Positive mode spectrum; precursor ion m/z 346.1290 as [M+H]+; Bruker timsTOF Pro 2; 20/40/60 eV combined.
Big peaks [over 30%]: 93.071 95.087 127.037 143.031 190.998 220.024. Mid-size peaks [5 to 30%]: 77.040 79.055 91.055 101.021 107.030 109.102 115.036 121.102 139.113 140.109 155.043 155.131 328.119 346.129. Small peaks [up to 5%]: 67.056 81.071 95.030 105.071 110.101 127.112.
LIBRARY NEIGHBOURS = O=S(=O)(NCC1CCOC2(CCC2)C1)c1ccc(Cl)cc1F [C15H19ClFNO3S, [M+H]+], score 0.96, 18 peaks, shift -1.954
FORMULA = C16H21F2NO3S
GROUPS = sulfonamide, benzene ring, aryl fluoride
SMILES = Cc1cc(S(=O)(=O)NCC2CCOC3(CCC3)C2)c(F)cc1F
